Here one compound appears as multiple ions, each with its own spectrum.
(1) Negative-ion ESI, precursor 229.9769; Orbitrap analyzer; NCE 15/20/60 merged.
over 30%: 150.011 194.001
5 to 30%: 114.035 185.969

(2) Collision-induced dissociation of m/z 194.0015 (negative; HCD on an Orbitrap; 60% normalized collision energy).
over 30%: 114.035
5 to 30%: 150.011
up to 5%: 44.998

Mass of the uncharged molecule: 195.0075 from 229.9769 as [M+Cl]-; 195.0088 from 194.0015 as [M-H]-.
1. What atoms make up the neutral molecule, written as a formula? C9H6ClNO2
2. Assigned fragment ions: from the [M+Cl]- precursor, 194.001 C9H5ClNO2-; 150.011 C8H5ClN-; 114.035 C8H4N-
3. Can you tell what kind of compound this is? Organoheterocyclic compounds / Indoles and derivatives
4. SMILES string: O=C(O)c1cc2cc(Cl)ccc2[nH]1
5. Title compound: 5-Chloroindole-2-carboxylic acid
